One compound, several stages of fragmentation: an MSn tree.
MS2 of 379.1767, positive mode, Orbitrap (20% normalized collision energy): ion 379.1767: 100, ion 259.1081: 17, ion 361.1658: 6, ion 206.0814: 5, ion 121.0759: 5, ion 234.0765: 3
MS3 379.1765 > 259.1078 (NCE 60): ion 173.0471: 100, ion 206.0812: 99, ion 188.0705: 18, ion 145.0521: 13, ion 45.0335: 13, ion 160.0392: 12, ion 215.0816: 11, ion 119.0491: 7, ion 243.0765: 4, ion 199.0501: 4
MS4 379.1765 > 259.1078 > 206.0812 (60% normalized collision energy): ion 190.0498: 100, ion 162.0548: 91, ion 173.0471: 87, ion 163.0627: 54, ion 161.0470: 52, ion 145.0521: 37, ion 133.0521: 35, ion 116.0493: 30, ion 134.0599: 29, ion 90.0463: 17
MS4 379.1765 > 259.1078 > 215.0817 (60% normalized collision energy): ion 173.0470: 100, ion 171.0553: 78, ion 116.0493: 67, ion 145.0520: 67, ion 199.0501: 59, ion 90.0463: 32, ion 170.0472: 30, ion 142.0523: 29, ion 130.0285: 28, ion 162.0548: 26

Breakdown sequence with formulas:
C21H23N4O3+ -(C7H8N2)-> C14H15N2O3+ -(C3H3N)-> C11H12NO3+
C21H23N4O3+ -(C7H8N2)-> C14H15N2O3+ -(C2H4O)-> C12H11N2O2+
Adduct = [M+H]+
Formula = C21H22N4O3
Name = 4,6-dimethoxy-2-[4-(pyridin-2-yl)piperazine-1-carbonyl]quinoline
Smiles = COc1ccc2nc(C(=O)N3CCN(c4ccccn4)CC3)cc(OC)c2c1
